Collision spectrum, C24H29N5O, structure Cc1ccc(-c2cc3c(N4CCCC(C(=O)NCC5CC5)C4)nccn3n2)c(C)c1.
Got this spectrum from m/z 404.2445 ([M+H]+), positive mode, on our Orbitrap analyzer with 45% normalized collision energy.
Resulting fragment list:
strong (> 30 %) at m/z 333.1707 [C20H21N4O+].
medium (5–30 %) at m/z 94.0646 [C6H8N+]	112.0751 [C6H10NO+]	166.1222 [C10H16NO+]	240.1128	305.1759 [C19H21N4+]	404.2443 [C24H30N5O+].
weak (≤ 5 %) at m/z 55.0539 [C4H7+]	67.0538 [C5H7+]	174.1021	186.1022 [C11H12N3+]	315.1598 [C20H19N4+].
